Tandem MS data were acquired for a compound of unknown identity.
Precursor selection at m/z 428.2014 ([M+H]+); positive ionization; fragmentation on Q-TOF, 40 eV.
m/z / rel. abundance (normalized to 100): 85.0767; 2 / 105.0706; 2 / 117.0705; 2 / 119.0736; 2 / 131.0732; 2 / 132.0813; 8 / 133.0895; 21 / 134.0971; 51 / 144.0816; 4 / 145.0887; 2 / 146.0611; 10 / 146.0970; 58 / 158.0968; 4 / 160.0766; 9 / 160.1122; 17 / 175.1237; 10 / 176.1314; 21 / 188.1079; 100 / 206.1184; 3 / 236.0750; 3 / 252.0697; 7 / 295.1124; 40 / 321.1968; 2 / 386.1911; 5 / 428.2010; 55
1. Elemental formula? C23H29N3O3S
2. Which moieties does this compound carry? amide; tertiary amine; sulfonamide; benzene ring; piperazine
3. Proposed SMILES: CC(=O)N1CCC(C)c2ccc(S(=O)(=O)N3CCN(C)CC3c3ccccc3)cc21
4. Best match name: 1-{4-methyl-7-[(4-methyl-2-phenylpiperazin-1-yl)sulfonyl]-1,2,3,4-tetrahydroquinolin-1-yl}ethan-1-one
